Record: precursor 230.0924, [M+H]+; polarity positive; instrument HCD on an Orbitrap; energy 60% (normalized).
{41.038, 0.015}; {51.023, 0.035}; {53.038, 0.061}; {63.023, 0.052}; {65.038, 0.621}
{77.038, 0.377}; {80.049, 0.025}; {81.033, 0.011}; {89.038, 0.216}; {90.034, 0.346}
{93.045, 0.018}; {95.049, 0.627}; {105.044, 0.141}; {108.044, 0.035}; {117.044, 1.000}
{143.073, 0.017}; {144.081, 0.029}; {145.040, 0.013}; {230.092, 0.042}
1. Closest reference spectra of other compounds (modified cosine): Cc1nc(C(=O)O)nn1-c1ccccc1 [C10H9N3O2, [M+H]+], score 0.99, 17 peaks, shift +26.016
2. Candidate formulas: C12H11N3O2 (0.0 ppm), C9H15ClF3N (+2.7 ppm), C7H12ClN7 (+3.7 ppm), C7H14F3N3S (-4.1 ppm), C6H17Cl2N5 (-4.3 ppm)
3. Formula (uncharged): C12H11N3O2
4. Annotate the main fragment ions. 77.038 C6H5+
5. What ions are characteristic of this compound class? 77.038 = phenyl
6. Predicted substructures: carboxylic acid, benzene ring
7. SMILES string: O=C(O)c1nc(C2CC2)n(-c2ccccc2)n1
8. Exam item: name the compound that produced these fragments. 5-cyclopropyl-1-phenyl-1H-1,2,4-triazole-3-carboxylic acid
